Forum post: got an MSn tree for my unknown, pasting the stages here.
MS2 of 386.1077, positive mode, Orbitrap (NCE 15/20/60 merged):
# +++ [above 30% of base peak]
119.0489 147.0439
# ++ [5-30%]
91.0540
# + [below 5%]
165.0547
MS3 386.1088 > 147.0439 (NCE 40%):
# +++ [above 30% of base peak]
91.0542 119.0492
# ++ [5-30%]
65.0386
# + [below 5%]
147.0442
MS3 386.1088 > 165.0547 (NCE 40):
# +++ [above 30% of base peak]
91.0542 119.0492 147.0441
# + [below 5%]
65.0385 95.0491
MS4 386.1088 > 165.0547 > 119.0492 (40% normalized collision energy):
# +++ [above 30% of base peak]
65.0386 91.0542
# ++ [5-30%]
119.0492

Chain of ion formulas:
C16H20NO10+ -(C7H13NO8)-> C9H7O2+
C16H20NO10+ -(C7H11NO7)-> C9H9O3+ -(CH2O2)-> C8H7O+
Q: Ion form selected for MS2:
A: [M+NH4]+
Q: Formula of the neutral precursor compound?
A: C16H16O10
Q: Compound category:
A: Hydroxycinnamic acids and derivatives
Q: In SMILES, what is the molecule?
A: COC(=O)C(O)(CC(=O)O)C(OC(=O)C=Cc1ccc(O)cc1)C(=O)O
